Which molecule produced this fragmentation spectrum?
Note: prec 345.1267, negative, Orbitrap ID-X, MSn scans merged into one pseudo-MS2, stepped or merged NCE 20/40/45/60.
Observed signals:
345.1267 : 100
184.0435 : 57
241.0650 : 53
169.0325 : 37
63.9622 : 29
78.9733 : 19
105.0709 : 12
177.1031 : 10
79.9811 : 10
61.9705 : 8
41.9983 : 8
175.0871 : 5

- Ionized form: [M-H]-
- What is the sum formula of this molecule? C18H22N2O3S
- Can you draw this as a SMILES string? Cc1ccc(C)c(S(=O)(=O)NCC(=O)NCCc2ccccc2)c1
- Name: 2-(2,5-dimethylphenylsulfonamido)-N-phenethylacetamide
